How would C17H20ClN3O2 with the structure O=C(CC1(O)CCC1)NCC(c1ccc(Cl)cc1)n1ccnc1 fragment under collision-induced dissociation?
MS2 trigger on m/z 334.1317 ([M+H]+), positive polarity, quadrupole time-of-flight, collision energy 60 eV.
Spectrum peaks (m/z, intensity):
- mz 101.039 abund 19 <C8H5+>
- mz 102.047 abund 23 <C8H6+>
- mz 117.058 abund 100 <C8H7N+>
- mz 118.065 abund 49 <C8H8N+>
- mz 119.074 abund 95 <C8H9N+>
- mz 125.016 abund 27 <C7H6Cl+>
- mz 154.042 abund 26 <C8H9ClN+>
- mz 162.011 abund 31 <C9H5ClN+>
